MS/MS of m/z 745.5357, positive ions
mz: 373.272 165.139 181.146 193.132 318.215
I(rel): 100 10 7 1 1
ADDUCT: [2M+H]+
FORMULA: C20H32N6O
FRAGMENTS: 373.272 C20H33N6O+, 181.146 C9H17N4+, 165.139 C10H17N2+
SMILES: CCc1nc(C2CCN(C(=O)Cc3c(C)nn(CC(C)C)c3C)CC2)n[nH]1
INSTRUMENT: Bruker timsTOF Pro 2
COLLISION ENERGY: 20/40/60 eV combined
CCS: 290.2
